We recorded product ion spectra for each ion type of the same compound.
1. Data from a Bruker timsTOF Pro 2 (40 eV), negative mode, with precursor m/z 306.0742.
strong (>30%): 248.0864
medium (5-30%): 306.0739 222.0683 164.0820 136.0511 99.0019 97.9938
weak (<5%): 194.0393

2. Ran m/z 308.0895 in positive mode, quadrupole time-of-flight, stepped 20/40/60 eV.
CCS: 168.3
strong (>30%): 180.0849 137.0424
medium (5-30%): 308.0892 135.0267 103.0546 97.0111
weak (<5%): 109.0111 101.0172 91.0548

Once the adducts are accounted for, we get 307.0815 from 306.0742 as [M-H]-; 307.0822 from 308.0895 as [M+H]+.
{"formula": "C14H17N3OS2", "fragments": "from the [M+H]+ precursor, 180.0849 C10H14NS+, 137.0424 C8H9S+, 135.0267 C8H7S+, 101.0172 C3H5N2S+, 97.0111 C5H5S+", "smiles": "CC(C(=O)Nc1nccs1)N1CCCC1c1ccsc1"}
